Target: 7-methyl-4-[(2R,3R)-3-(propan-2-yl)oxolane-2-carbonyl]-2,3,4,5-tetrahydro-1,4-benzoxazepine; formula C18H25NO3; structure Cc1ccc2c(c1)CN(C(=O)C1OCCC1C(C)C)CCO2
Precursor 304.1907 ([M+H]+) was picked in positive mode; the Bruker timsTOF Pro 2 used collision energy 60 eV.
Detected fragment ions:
<mzs>67.0550 69.0696 71.0487 72.0446 77.0389 79.0544 81.0700 83.0858 91.0546 93.0705 95.0861 98.0613 105.0700 111.0676 113.0966 119.0861 121.0649 124.0771 147.0806</mzs>
<intensities>3 4 2 10 15 7 6 100 17 19 50 3 7 2 28 12 11 5 3</intensities>
<assignment>"C5H7+" "C5H9+" "C4H7O+" "C3H6NO+" "C6H5+" "C6H7+" "C6H9+" "C6H11+" "C7H7+" "C7H9+" "C7H11+" "C5H8NO+" "C8H9+" "C6H9NO+" "C7H13O+" "C9H11+" "C8H9O+" "C7H10NO+" "C10H11O+"</assignment>
